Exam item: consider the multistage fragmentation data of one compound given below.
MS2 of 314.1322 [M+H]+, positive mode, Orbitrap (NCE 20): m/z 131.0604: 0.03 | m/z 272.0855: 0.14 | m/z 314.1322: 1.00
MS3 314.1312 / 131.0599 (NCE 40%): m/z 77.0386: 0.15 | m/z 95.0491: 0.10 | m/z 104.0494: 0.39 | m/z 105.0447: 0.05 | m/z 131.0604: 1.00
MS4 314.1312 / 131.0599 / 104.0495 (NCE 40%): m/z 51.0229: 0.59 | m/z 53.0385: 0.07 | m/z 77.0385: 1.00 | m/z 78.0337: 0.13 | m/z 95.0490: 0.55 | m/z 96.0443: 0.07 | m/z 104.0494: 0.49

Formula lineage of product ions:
C17H20N3OS+, minus C9H13NOS gives C8H7N2+, minus CHN gives C7H6N+
1. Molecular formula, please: C17H19N3OS
2. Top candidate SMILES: Cc1ccc(C(=O)NCc2ccc3c(c2)ncn3C(C)C)s1
3. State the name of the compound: 5-METHYL-N-{[1-(PROPAN-2-YL)-1H-1,3-BENZODIAZOL-5-YL]METHYL}THIOPHENE-2-CARBOXAMIDE
